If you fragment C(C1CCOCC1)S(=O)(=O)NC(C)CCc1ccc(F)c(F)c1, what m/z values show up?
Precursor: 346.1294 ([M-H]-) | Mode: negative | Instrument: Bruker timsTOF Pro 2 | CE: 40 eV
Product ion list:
63.962 (int. 0.294) [O2S-]
64.970 (int. 0.160) [HO2S-]
78.972 (int. 0.060) [HNO2S-]
79.981 (int. 0.226) [H2NO2S-]
105.996 (int. 0.270) [C2H4NO2S-]
113.021 (int. 0.134) [C6H3F2-]
127.036 (int. 0.056) [C7H5F2-]
141.053 (int. 0.388) [C8H7F2-]
163.043 (int. 0.078) [C6H11O3S-]
167.068 (int. 0.376) [C10H9F2-]
168.061 (int. 0.024) [C9H8F2N-]
178.054 (int. 0.698) [C6H12NO3S-]
184.095 (int. 1.000) [C10H12F2N-]
204.071 (int. 0.047) [C8H14NO3S-]
229.039 (int. 0.037) [C10H9F2NOS-]
232.024 (int. 0.023)
248.056 (int. 0.099) [C10H12F2NO2S-]
346.131 (int. 0.304) [C16H22F2NO3S-]
Ion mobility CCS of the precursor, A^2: 182.0
